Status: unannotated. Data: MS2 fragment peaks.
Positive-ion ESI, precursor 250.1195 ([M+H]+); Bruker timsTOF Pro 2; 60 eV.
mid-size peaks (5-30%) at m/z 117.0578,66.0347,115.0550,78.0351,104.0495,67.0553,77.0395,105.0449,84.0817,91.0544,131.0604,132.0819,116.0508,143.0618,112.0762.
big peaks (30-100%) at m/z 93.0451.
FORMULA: C12H15N3O3
SMILES: CC1NC(=O)CCC1Nc1cccc(C(=O)O)n1
